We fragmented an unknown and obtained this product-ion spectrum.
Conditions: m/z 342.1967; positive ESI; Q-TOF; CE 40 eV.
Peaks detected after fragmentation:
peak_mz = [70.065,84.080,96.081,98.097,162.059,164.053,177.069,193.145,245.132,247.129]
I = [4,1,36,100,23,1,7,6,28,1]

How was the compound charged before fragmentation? [M+H]+
Best-fit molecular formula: C15H27N5O2S
Which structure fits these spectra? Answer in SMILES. CCn1ncnc1CN1CCCC(S(=O)(=O)NC2CCCC2)C1
Exam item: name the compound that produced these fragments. N-cyclopentyl-1-[(1-ethyl-1H-1,2,4-triazol-5-yl)methyl]piperidine-3-sulfonamide
